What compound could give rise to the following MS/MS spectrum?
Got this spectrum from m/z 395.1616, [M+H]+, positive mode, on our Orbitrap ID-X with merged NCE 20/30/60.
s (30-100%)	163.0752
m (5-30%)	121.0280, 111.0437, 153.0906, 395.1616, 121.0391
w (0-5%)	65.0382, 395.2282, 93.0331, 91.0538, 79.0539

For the [M+H]+ case the neutral comes to 395.1616 - 1.0073 = 394.1543 Da.
Neutral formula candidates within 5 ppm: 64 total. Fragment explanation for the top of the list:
C19H23FN2O6 +0.8 ppm, 100%
C15H22N8O3S +1.9 ppm, 100%
C16H24F2N2O7 -2.1 ppm, 100%
C20H19FN6O2 -2.6 ppm, 100%
C22H22N2O5 +3.7 ppm, 100%
Parsimony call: C22H22N2O5 (+3.7 ppm, RDBE 13) beats C19H23FN2O6, which covers the fragments equally but needs more heteroatom kinds.
Assigned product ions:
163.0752 C10H11O2+, loss of C12H12N2O3
121.0280 C7H5O2+, loss of C15H18N2O3
65.0382 C5H5+, loss of C17H18N2O5
Cleaved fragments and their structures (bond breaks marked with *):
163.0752 *C(=O)c1cccc(OCCC)c1
121.0280 *Oc1cccc(C(*)=O)c1
On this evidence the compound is N-{4-methoxy-3-[(3-propoxybenzoyl)amino]phenyl}-2-furamide (C22H22N2O5), SMILES CCCOc1cccc(C(=O)Nc2cc(NC(=O)c3ccco3)ccc2OC)c1.
